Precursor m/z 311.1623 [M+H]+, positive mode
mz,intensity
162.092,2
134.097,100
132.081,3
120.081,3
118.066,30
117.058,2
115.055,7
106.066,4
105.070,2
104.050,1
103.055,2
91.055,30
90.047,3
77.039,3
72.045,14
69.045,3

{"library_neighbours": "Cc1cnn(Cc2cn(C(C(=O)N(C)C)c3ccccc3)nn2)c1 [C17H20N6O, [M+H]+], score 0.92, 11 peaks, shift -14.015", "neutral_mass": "310.1542", "candidate_formulas": "C15H31ClS2 (-1.8 ppm), C16H18N6O (+2.6 ppm), C18H27ClS (+9.1 ppm); 33 CHNOPSFCl formulas within 10 ppm", "formula": "C16H18N6O", "diagnostic_ions": "91.055 = benzyl/tropylium; 77.039 = phenyl", "name": "2-{4-[(1H-imidazol-1-yl)methyl]-1H-1,2,3-triazol-1-yl}-N,N-dimethyl-2-phenylacetamide", "smiles": "CN(C)C(=O)C(c1ccccc1)n1cc(Cn2ccnc2)nn1", "instrument": "Bruker timsTOF Pro 2", "collision_energy": "60 eV", "ccs": "178.7"}
